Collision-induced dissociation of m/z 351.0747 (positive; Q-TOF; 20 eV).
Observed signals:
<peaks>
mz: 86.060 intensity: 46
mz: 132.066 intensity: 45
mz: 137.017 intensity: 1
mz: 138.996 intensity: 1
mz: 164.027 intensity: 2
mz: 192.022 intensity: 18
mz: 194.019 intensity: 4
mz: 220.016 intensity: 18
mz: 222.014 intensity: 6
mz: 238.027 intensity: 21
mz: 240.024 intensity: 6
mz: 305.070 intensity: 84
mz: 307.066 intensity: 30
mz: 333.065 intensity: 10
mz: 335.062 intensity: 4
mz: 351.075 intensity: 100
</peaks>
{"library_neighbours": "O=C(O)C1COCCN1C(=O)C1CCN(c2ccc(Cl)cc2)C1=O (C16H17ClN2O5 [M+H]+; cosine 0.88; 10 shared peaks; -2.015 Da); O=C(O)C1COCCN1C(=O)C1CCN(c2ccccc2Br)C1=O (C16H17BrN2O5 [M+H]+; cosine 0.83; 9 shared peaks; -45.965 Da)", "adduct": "[M+H]+", "candidate_formulas": "C16H15ClN2O5 (+1.4 ppm), C14H11FN4O6 (+3.3 ppm), C11H21ClFO7P (-6.6 ppm); 126 CHNOPSFCl formulas within 10 ppm", "formula": "C16H15ClN2O5", "neutral_losses": "CH2O2 (formic acid (or H2O + CO)) to 305.070", "smiles": "O=C(O)C1COCCN1C(=O)Cc1coc(-c2ccc(Cl)cc2)n1"}
